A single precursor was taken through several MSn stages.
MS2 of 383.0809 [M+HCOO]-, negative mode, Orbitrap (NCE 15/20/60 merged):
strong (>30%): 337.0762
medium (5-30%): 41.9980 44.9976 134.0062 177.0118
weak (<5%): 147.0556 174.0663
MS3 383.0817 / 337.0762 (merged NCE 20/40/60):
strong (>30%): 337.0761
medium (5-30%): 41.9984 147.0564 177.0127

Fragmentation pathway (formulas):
C18H15N4O4S-, minus CH2O2 gives C17H13N4O2S-
Which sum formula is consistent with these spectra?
C17H14N4O2S
Inferred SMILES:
Cn1nccc1-c1ccc(CNC(=O)c2ccc3ncsc3c2)o1
